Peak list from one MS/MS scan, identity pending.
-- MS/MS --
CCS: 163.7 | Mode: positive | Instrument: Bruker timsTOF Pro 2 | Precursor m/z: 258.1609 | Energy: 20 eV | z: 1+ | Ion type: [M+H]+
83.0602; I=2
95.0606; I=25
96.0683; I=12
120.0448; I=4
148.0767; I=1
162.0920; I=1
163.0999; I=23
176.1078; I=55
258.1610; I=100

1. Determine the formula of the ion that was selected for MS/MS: C15H20N3O+
2. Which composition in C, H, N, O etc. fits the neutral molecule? C15H19N3O
3. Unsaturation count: 8
4. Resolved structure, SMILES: O1c2ccccc2N(Cc2ccnn2C)CC1(C)C
